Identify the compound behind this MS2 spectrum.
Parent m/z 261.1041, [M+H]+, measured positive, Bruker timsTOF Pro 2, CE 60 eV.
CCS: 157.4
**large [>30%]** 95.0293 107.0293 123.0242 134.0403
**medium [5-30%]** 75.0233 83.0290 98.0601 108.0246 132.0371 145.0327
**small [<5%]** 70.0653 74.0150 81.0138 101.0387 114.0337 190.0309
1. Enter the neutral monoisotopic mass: 260.0961
2. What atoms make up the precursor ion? C14H14FN2O2+
3. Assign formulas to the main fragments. 145.0327 C9H4FN+, 134.0403 C8H5FN+, 98.0601 C5H8NO+, 95.0293 C6H4F+, 75.0233 C6H3+
4. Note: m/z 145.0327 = C9H4FN+
5. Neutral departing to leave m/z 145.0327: C5H10NO2
6. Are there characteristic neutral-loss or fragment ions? 70.0653 = pyrrolinium (proline/pyrrolidine immonium)
7. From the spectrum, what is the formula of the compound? C14H13FN2O2
8. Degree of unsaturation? 9
9. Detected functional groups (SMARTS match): amide; benzene ring; pyrrolidine; aryl fluoride
10. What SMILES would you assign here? O=C(c1cc(-c2ccc(F)cc2)on1)N1CCCC1
